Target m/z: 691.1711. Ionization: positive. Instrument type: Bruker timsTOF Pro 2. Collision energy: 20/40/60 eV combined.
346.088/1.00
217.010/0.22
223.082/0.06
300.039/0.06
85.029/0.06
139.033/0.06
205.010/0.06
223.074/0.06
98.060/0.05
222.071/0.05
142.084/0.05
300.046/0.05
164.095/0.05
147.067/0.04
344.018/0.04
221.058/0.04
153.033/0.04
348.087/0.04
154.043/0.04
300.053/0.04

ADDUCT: [2M+H]+
FORMULA: C13H19N3O4S2
PRECURSOR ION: C26H39N6O8S4+
FRAGMENTS: 346.088 C13H20N3O4S2+, 217.010 C7H9N2O2S2+, 85.029 C4H5O2+
SMILES: CCOC1CC1C(=O)N1CCc2nc(NS(C)(=O)=O)sc2C1
